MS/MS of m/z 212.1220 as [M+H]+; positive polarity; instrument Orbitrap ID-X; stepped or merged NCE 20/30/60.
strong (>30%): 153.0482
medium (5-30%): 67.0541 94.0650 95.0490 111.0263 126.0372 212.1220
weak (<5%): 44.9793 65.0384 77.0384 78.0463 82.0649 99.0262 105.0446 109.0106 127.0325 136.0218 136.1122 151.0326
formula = C10H17N3S
class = Organonitrogen compounds / Amines
groups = secondary amine; thiazole
smiles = CCCNC1CCc2nc(N)sc2C1
